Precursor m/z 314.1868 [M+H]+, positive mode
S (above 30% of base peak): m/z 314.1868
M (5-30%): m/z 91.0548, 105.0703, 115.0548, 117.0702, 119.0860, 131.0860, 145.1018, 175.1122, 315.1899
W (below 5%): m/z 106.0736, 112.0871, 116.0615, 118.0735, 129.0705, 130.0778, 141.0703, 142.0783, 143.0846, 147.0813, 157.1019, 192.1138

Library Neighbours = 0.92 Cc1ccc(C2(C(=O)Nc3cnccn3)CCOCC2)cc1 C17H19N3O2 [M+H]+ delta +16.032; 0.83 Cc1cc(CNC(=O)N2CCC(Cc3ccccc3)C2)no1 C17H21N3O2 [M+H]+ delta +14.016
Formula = C18H23N3O2
Fragments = 175.1122 C12H15O+; 145.1018 C11H13+; 131.0860 C10H11+; 119.0860 C9H11+; 117.0702 C9H9+; 115.0548 C9H7+; 105.0703 C8H9+; 91.0548 C7H7+
Smiles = CCn1cc(NC(=O)C2(c3ccc(C)cc3)CCOCC2)cn1
Instrument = Bruker timsTOF Pro 2
Collision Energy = 20/40/60 eV combined
Ccs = 183.4
